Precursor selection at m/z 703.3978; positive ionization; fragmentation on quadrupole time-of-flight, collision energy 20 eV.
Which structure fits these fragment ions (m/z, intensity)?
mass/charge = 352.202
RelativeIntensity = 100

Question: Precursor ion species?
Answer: [2M+H]+
Question: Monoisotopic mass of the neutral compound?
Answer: 351.1947
Question: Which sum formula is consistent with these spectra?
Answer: C21H25N3O2
Question: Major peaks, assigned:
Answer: 352.202 C21H26N3O2+
Question: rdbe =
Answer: 11
